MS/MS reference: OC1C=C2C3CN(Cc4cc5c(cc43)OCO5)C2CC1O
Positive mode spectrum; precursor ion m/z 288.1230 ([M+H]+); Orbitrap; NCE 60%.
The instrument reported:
129.0700;286 135.0442;378 [C8H7O2+] 141.0701;336 149.0600;252 [C9H9O2+] 153.0701;299 [C12H9+] 155.0856;436 162.0552;272 [C9H8NO2+] 165.0703;770 [C13H9+] 167.0860;372 [C13H11+] 174.0554;291 [C10H8NO2+] 183.0809;324 [C13H11O+] 185.0602;1000 [C12H9O2+]
